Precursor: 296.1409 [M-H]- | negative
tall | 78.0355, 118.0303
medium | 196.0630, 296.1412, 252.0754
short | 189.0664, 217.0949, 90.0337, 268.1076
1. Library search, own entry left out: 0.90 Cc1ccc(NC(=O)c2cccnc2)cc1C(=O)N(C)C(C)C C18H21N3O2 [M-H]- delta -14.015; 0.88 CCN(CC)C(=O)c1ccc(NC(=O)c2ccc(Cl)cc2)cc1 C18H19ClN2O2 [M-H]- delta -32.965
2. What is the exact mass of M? 297.1477
3. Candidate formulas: C17H19N3O2 (+1.5 ppm), C15H24NO3P (-4.1 ppm), C12H20ClN7 (+4.4 ppm), C9H24ClN7S (-7.0 ppm), C13H25ClFNO3 (-8.5 ppm); 23 CHNOPSFCl formulas within 10 ppm
4. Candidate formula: C17H19N3O2
5. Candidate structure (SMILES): c1cc(C(=O)Nc2ccc(C(=O)N(CC)CC)cc2)ccn1
6. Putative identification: N-[4-(diethylcarbamoyl)phenyl]pyridine-4-carboxamide
7. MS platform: Bruker timsTOF Pro 2
8. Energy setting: 40 eV
9. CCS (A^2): 178.8
